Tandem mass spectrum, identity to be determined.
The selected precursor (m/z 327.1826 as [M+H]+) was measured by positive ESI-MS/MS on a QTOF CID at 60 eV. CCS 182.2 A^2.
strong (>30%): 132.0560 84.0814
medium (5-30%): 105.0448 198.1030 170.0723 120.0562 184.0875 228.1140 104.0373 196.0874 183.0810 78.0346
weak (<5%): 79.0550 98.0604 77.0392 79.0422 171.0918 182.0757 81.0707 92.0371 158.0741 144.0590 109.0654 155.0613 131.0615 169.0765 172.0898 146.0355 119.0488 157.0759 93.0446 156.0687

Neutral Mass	326.1743
Precursor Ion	C18H23N4O2+
Fragments	198.1030 C12H12N3+; 170.0723 C10H8N3+; 132.0560 C7H6N3+; 105.0448 C6H5N2+; 84.0814 C5H10N+
Formula	C18H22N4O2
Groups	amide, aniline nitrogen, nitrile, pyridine, pyrrolidine
Smiles	N#Cc1cnccc1N1CC2COCCC2(C(=O)N2CCCC2)C1
Name	4-[7a-(pyrrolidine-1-carbonyl)-octahydropyrano[3,4-c]pyrrol-2-yl]pyridine-3-carbonitrile
